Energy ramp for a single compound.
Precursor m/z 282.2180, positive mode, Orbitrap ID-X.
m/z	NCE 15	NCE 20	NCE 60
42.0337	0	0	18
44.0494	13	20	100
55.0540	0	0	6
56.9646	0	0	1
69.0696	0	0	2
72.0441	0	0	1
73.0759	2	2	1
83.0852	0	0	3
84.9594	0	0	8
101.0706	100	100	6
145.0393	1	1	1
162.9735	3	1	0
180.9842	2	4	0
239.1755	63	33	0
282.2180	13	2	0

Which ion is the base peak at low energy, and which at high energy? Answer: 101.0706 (C4H9N2O+) and 44.0494 (C2H6N+), respectively.
1. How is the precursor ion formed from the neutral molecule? [M+H]+
2. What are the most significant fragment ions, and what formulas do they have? 239.1755 C13H23N2O2+, 101.0706 C4H9N2O+, 44.0494 C2H6N+, 42.0337 C2H4N+
3. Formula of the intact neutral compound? C15H27N3O2
4. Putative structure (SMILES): C(=O)(NCC1CCCCC1CCC)N1CC(=O)N(C)C1
